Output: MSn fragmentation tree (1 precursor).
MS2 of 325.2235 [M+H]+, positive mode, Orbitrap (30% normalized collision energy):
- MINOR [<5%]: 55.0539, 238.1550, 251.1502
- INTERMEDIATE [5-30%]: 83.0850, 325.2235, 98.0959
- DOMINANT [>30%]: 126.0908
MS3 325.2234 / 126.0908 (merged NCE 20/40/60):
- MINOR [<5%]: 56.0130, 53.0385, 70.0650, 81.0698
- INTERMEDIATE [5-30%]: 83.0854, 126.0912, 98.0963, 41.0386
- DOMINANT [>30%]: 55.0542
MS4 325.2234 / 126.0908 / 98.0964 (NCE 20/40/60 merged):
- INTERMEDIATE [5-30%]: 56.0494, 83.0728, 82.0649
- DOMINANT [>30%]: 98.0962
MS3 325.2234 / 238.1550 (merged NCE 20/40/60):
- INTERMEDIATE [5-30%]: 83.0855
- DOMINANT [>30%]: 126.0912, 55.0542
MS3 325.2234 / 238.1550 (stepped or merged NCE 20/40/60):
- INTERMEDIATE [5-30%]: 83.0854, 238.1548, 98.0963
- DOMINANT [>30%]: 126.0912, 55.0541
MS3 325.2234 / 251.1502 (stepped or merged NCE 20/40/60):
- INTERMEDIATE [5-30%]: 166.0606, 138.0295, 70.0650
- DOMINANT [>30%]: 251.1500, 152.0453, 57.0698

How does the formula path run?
C16H29N4O3+, minus C9H17N3O2 gives C7H12NO+, minus CO gives C6H12N+
C16H29N4O3+, minus C4H9NO gives C12H20N3O2+
C16H29N4O3+, minus C4H9NO gives C12H20N3O2+
C16H29N4O3+, minus C4H10O gives C12H19N4O2+
FORMULA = C16H28N4O3
SMILES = O=C(N1CCCCCC1)N1CCN(C(=O)N2CCOCC2)CC1
